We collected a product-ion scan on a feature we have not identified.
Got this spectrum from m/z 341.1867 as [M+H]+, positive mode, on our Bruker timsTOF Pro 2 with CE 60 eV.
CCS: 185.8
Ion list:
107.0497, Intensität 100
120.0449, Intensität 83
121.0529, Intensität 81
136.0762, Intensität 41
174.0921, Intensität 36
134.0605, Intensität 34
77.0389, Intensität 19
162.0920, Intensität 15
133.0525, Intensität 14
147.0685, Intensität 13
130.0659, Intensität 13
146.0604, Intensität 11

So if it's [M+H]+, the molecule itself is 341.1867 - 1.0073 = 340.1794 Da.
At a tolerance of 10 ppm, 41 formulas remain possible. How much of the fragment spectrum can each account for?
C13H24N8OS +0.1 ppm, 100%
C17H25FN2O4 -1.2 ppm, 100%
C20H24N2O3 +2.1 ppm, 100%
C15H25ClN6O +4.7 ppm, 100%
Candidate C20H24N2O3 preferred (+2.1 ppm, RDBE 10); candidates such as C13H24N8OS achieve the same coverage only with more heteroatom kinds.
Fragment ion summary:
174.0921 C11H12NO+, loss of C9H13NO2
136.0762 C8H10NO+, loss of C12H15NO2
134.0605 C8H8NO+, loss of C12H17NO2
121.0529 C7H7NO+, loss of C13H18NO2
120.0449 C7H6NO+, loss of C13H19NO2
107.0497 C7H7O+, loss of C13H18N2O2; hydroxybenzyl
77.0389 C6H5+, loss of C14H20N2O3; phenyl
Parts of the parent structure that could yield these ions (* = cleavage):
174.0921 *Oc1ccccc1N1CCC(*)CC1
121.0529 *N(*)c1ccccc1OC
120.0449 *N(*)c1ccccc1OC
The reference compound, COc1ccccc1N1CCC(NC(=O)Cc2ccc(O)cc2)CC1, has the formula C20H24N2O3.
